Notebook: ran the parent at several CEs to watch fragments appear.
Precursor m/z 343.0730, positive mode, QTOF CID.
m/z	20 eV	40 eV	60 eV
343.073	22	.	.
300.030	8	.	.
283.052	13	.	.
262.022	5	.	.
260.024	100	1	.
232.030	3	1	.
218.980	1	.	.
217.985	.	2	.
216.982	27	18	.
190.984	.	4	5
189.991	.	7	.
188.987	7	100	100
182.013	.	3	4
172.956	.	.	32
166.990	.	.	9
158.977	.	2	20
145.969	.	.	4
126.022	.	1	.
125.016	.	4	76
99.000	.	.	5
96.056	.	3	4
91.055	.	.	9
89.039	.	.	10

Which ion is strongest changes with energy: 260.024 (C11H12Cl2NO2+) at the low end, 188.987 (C8H7Cl2O+) at the high end.
Question: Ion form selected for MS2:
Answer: [M+H]+
Question: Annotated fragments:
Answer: 283.052 C12H13Cl2N4+; 260.024 C11H12Cl2NO2+; 216.982 C9H7Cl2O2+; 188.987 C8H7Cl2O+; 172.956 C7H3Cl2O+; 158.977 C7H5Cl2+; 125.016 C7H6Cl+
Question: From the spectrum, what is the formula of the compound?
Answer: C14H16Cl2N4O2
Question: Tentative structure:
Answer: COC(=O)C(c1ccc(Cl)c(Cl)c1)N(C)Cc1ncnn1C
